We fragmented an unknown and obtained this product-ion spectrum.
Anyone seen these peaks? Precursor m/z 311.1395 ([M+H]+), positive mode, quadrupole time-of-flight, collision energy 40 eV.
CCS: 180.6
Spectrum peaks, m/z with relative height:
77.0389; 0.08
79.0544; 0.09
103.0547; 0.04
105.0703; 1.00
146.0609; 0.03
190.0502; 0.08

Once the [M+H]+ adduct is accounted for, M = 311.1395 - 1.0073 = 310.1322 Da.
Filtering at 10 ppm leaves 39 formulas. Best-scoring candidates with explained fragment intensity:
C11H18N8OS -0.7 ppm, 100%
C18H18N2O3 +1.6 ppm, 100%
C15H19FN2O4 -2.1 ppm, 100%
Coverage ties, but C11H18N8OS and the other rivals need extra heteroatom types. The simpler C18H18N2O3 is right (+1.6 ppm; RDBE 11).
What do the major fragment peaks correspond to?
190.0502 C10H8NO3+, loss of C8H11N
105.0703 C8H9+, loss of C10H10N2O3
103.0547 C8H7+, loss of C10H12N2O3
79.0544 C6H7+, loss of C12H12N2O3
77.0389 C6H5+, loss of C12H14N2O3; phenyl
Give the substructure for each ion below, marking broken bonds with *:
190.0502 *C(=O)c1ccc(N2CCOC2=O)cc1
105.0703 *Cc1ccc(C)cc1
103.0547 *Cc1ccc(C)cc1
With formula C18H18N2O3, the structure that explains the spectrum is Cc1ccc(CNC(=O)c2ccc(N3CCOC3=O)cc2)cc1.
